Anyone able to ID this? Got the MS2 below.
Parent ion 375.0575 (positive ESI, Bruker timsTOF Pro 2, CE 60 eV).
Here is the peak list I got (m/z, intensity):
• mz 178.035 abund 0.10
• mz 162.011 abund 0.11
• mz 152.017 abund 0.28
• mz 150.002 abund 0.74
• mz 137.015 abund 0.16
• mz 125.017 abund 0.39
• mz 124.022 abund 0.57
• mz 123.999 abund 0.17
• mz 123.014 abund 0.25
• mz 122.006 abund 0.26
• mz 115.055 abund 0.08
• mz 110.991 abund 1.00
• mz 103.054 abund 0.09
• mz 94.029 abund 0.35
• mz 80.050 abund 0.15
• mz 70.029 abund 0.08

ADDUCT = [M+H]+
PRECURSOR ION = C18H16ClN2O3S+
FRAGMENTS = 150.002 C7H4NOS+, 125.017 C5H5N2S+, 124.022 C6H6NS+
FORMULA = C18H15ClN2O3S
GROUPS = amide, benzene ring, morpholine, furan, thiazole, aryl chloride
SMILES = O=C(c1cnc(-c2ccco2)s1)N1CCOC(c2cccc(Cl)c2)C1
